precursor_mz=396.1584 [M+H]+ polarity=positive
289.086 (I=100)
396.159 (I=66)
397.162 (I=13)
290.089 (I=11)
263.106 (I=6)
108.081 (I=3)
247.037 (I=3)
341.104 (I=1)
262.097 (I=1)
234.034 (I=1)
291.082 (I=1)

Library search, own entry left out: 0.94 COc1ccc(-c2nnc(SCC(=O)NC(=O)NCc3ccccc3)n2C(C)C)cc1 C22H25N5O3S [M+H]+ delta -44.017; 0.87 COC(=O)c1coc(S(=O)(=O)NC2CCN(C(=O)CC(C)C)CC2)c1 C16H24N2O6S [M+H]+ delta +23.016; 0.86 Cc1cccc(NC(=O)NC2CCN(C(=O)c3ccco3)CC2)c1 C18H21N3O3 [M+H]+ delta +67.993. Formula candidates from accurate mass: C21H22ClN5O (-0.4 ppm), C14H24F2N5O4P (-5.8 ppm), C9H28Cl2N9O2P (+7.7 ppm); 117 CHNOPSFCl formulas within 10 ppm. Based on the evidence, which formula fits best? C21H22ClN5O. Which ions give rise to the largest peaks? 289.086 C14H14ClN4O+; 263.106 C13H16ClN4+. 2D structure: Cc1ccncc1CC(=O)Nc1ccc(Cl)c(-c2nnc3n2CCCCC3)c1. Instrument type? Bruker timsTOF Pro 2. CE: 40 eV. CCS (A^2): 190.4.
